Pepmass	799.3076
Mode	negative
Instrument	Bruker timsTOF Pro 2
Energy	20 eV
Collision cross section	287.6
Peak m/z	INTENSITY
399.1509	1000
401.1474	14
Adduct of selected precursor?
[2M-H]-
Mass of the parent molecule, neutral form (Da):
400.1569
What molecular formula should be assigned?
C20H24N4O3S
